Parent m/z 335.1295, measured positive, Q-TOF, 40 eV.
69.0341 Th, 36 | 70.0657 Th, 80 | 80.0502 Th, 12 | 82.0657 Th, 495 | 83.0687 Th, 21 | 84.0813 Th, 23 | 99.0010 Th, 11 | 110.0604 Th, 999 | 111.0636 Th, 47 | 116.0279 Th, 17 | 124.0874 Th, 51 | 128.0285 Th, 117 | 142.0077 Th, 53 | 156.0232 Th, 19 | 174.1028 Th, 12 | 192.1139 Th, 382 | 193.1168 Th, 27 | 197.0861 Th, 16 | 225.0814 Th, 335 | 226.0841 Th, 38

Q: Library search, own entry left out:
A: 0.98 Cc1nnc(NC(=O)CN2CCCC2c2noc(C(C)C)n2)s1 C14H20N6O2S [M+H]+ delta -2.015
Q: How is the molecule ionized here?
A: [M+H]+
Q: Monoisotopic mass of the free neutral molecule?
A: 334.1212
Q: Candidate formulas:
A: C18H19FO5 (+1.7 ppm), C14H18N6O2S (+3.1 ppm), C13H20ClF5N2 (-3.9 ppm); 74 CHNOPSFCl formulas within 10 ppm
Q: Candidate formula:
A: C14H18N6O2S
Q: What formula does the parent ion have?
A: C14H19N6O2S+
Q: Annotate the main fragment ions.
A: 192.1139 C10H14N3O+; 110.0604 C6H8NO+; 82.0657 C5H8N+
Q: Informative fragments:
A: 70.0657 = pyrrolinium (proline/pyrrolidine immonium)
Q: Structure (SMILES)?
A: Cc1nnc(NC(=O)CN2CCCC2c2noc(C3CC3)n2)s1
Q: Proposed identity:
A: 2-[2-(5-cyclopropyl-1,2,4-oxadiazol-3-yl)pyrrolidin-1-yl]-N-(5-methyl-1,3,4-thiadiazol-2-yl)acetamide
